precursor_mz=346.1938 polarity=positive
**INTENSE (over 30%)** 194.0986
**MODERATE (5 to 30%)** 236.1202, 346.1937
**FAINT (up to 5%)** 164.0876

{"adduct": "[M+H]+", "formula": "C19H24FN3O2", "precursor_ion": "C19H25FN3O2+", "fragments": "236.1202 C12H15FN3O+, 194.0986 C11H13FNO+", "smiles": "Fc1ccccc1C1CN(Cc2noc(C3CCCCC3)n2)CCO1", "instrument": "Bruker timsTOF Pro 2", "collision_energy": "20 eV", "ccs": "188.7"}
